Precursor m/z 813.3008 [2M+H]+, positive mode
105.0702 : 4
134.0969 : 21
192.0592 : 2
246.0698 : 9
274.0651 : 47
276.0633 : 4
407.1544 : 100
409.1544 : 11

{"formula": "C22H22N4O2S", "rdbe": "14", "smiles": "O=C(Nc1nnc(Cc2ccccc2)s1)C1CC(=O)N(CCc2ccccc2)C1", "name": "N-(5-benzyl-1,3,4-thiadiazol-2-yl)-5-oxo-1-(2-phenylethyl)pyrrolidine-3-carboxamide", "instrument": "Bruker timsTOF Pro 2", "collision_energy": "20/40/60 eV combined", "ccs": "271.3"}
